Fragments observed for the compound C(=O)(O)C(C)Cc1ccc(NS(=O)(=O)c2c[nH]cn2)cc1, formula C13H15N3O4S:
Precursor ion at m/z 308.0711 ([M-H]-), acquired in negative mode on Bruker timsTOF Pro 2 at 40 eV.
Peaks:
Major (>30%)	82.0176 129.9843 [C3H2N2O2S-] 132.0825 [C9H10N-]
Moderate (5-30%)	66.0231 [C3H2N2-] 130.9918 [C3H3N2O2S-] 308.0704 [C13H14N3O4S-]
Minor (<5%)	178.0853
